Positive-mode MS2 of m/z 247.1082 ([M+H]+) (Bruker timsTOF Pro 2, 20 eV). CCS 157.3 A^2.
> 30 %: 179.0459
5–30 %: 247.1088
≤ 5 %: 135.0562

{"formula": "C13H14N2O3", "precursor_ion": "C13H15N2O3+", "fragments": "179.0459 C8H7N2O3+", "groups": "carboxylic acid, benzene ring, imidazole", "smiles": "O=C(O)c1ccc2c(c1)[nH]c(=O)n2C1CCCC1"}
